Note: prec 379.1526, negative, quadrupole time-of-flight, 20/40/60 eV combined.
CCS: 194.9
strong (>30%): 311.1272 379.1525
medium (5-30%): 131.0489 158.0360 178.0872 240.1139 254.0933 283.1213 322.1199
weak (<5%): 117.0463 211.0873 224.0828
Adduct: [M-H]-
Neutral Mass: 380.1597
Formula: C19H20N6O3
Rdbe: 13
Groups: amide, benzene ring, piperidine, furan
Smiles: c1coc(C(=O)N2CCCCC2C(=O)Nc2cccc(-c3nnnn3C)c2)c1
Name: 1-(furan-2-carbonyl)-N-[3-(1-methyl-1H-1,2,3,4-tetrazol-5-yl)phenyl]piperidine-2-carboxamide
